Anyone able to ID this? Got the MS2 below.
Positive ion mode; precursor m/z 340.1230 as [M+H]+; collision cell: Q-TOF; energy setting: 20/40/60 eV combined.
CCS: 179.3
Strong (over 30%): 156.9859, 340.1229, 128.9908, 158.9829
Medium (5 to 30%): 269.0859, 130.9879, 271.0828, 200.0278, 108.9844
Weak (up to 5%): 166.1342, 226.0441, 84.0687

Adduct [M+H]+ -> M = 340.1230 - 1.0073 = 339.1157 Da
Taking C16H19ClFN3O2 from the 64 candidates at 10 ppm (+2.2 ppm error, RDBE 8).
Key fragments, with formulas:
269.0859 C13H15ClFN2O+, loss of C3H5NO
226.0441 C11H10ClFNO+, loss of C5H10N2O
200.0278 C9H8ClFNO+, loss of C7H12N2O
166.1342 C9H16N3+, loss of C7H4ClFO2
156.9859 C7H3ClFO+, loss of C9H17N3O
128.9908 C6H3ClF+, loss of C10H17N3O2
108.9844 C6H2Cl+, loss of C10H18FN3O2
Bond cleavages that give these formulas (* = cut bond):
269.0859 *CC(*)N1CCN(C(=O)c2ccc(F)cc2Cl)CC1
226.0441 *CCN(CC*)C(=O)c1ccc(F)cc1Cl
156.9859 *C(=O)c1ccc(F)cc1Cl
128.9908 *c1ccc(F)cc1Cl
Structure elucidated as CN1CCC(N2CCN(C(=O)c3ccc(F)cc3Cl)CC2)C1=O; its formula is C16H19ClFN3O2.
